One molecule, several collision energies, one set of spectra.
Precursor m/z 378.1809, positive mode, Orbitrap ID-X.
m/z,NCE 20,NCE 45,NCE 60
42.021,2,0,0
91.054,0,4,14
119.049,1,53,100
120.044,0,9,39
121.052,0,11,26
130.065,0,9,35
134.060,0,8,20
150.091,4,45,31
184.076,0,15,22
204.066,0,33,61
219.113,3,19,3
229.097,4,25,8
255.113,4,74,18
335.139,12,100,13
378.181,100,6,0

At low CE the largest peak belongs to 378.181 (C22H24N3O3+); by high CE, 119.049 (C8H7O+) is largest.
{"adduct": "[M+H]+", "fragments": "335.139 C20H19N2O3+, 255.113 C15H15N2O2+, 229.097 C13H13N2O2+, 219.113 C12H15N2O2+, 150.091 C9H12NO+, 134.060 C8H8NO+, 130.065 C9H8N+, 121.052 C7H7NO+", "formula": "C22H23N3O3", "smiles": "COc1ccccc1N1CCN(C(=O)c2cc(-c3ccc(C)cc3)on2)CC1"}
